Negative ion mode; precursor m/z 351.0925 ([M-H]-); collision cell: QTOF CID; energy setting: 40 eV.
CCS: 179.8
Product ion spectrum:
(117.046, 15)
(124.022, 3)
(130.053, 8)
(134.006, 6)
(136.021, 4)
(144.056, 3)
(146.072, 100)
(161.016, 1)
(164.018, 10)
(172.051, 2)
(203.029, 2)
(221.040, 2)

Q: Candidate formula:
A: C18H16N4O2S
Q: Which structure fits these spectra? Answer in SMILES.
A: O=C(CN1C(=O)CSc2ccccc21)NCc1nc2ccccc2[nH]1
